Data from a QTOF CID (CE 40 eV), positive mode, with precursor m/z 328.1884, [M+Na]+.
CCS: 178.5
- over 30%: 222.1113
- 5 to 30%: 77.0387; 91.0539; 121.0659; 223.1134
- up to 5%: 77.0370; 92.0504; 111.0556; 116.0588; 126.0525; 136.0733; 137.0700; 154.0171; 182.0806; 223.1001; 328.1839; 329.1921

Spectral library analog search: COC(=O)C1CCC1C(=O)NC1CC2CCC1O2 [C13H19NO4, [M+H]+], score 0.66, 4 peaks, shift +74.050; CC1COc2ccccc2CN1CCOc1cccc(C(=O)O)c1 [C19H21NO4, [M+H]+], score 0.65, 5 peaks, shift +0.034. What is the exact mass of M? 305.1991. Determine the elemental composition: C18H27NO3. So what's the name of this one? [1-(prop-2-yn-1-yl)cyclobutyl]methyl 3-(cyclopentylformamido)butanoate. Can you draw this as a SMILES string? O=C(NC(C)CC(=O)OCC1(CC#C)CCC1)C1CCCC1.
